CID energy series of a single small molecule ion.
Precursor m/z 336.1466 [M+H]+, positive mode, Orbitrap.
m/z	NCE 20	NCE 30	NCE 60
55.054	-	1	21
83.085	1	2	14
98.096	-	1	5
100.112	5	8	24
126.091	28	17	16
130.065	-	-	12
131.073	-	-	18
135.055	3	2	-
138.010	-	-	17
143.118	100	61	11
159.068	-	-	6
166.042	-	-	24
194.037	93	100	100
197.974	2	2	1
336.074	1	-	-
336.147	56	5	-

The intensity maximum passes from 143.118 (C7H15N2O+) at low energy to 194.037 (C10H9ClNO+) at high energy.
Question: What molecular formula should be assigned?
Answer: C17H22ClN3O2
Question: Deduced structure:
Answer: CC1CCCN(C(=O)NC2CC(=O)N(c3ccc(Cl)cc3)C2)C1
